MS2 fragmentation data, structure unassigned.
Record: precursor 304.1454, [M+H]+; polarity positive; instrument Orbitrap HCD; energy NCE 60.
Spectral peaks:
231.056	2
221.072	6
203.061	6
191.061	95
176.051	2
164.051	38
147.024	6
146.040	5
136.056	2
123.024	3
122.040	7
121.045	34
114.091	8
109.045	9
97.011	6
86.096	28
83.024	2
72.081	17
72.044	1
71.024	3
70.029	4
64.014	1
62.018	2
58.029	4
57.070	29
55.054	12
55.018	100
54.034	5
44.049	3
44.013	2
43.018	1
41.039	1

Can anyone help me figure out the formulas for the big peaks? 191.061 C10H8FN2O+, 114.091 C6H12NO+, 109.045 C7H6F+, 86.096 C5H12N+, 72.081 C4H10N+, 57.070 C4H9+, 55.054 C4H7+, 55.018 C3H3O+. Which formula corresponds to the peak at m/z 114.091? C6H12NO+. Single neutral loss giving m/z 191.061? C6H11NO. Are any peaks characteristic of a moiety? 109.045 = fluorobenzyl; 57.070 = butyl cation. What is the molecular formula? C16H18FN3O2. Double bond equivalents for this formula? 9. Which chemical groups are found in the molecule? amide, benzene ring, pyrimidine, aryl fluoride. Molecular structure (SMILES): CC(C)CNC(=O)Cn1cnc(-c2ccc(F)cc2)cc1=O.
